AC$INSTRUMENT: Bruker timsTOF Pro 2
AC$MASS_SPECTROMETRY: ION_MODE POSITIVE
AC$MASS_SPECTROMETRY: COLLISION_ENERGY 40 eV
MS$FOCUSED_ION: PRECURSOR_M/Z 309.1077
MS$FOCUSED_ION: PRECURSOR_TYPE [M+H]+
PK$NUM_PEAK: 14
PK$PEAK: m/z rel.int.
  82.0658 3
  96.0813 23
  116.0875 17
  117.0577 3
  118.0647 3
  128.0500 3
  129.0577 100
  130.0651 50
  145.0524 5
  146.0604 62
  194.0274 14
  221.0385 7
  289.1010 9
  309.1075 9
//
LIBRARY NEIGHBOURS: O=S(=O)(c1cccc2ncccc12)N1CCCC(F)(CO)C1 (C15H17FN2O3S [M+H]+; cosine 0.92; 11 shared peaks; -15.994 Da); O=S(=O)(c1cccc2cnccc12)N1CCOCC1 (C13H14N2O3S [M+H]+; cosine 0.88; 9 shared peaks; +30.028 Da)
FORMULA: C15H17FN2O2S
FRAGMENTS: 289.1010 C15H17N2O2S+; 221.0385 C10H9N2O2S+; 194.0274 C9H8NO2S+; 130.0651 C9H8N+; 129.0577 C9H7N+; 128.0500 C9H6N+; 116.0875 C6H11FN+; 96.0813 C6H10N+
SMILES: CC1(F)CCCN(S(=O)(=O)c2ccc3ncccc3c2)C1
